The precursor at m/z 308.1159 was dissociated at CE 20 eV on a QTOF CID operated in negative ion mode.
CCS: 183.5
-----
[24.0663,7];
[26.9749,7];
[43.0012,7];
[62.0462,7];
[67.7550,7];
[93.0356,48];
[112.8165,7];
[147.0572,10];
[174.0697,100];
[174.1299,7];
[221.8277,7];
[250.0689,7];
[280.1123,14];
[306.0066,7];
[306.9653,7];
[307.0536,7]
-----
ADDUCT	[M-H]-
FORMULA	C16H15N5O2
RDBE	12
SMILES	O=C(Cn1cnnn1)NCc1ccccc1Oc1ccccc1
